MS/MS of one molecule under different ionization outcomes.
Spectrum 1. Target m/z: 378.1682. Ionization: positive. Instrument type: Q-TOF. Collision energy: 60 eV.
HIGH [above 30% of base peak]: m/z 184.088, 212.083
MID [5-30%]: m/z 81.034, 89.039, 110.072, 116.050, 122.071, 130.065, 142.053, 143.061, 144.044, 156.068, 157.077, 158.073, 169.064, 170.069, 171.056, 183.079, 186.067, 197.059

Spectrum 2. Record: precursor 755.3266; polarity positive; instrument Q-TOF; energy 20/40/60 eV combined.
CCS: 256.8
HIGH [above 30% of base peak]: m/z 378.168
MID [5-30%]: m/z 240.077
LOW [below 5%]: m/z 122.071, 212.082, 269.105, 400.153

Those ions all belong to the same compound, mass 377.1609 from 378.1682 as [M+H]+; 377.1597 from 755.3266 as [2M+H]+.
formula	C19H19N7O2
fragments	from the [2M+H]+ precursor, 378.168 C19H20N7O2+; 240.077 C13H10N3O2+; 122.071 C6H8N3+
smiles	Cc1nn(C)c2nc(-c3ccco3)cc(C(=O)NCc3nnc4n3CCC4)c12
